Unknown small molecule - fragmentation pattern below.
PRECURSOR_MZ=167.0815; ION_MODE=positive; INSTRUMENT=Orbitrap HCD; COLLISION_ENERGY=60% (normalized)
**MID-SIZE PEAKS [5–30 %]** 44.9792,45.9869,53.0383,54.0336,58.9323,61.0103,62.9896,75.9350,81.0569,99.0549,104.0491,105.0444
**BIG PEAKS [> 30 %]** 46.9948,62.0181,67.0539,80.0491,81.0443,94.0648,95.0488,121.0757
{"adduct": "[M+H]+", "formula": "C8H10N2O2", "smiles": "O=C(O)C1CCc2[nH]ncc2C1", "name": "4,5,6,7-Tetrahydro-1H-indazole-5-carboxylic acid"}
